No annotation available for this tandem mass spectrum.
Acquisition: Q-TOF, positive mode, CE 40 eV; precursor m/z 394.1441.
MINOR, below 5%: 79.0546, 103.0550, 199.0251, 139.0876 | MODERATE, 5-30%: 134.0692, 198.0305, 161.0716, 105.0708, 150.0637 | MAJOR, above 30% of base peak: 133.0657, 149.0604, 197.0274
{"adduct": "[M+H]+", "fragments": "197.0274 C9H9O3S+; 161.0716 C9H9N2O+; 139.0876 C7H11N2O+; 133.0657 C9H9O+; 105.0708 C8H9+; 103.0550 C8H7+; 79.0546 C6H7+", "formula": "C18H23N3O5S", "rdbe": "9", "smiles": "CC1Cc2cc(S(=O)(=O)N3CCOC(c4nnc(C(C)C)o4)C3)ccc2O1"}
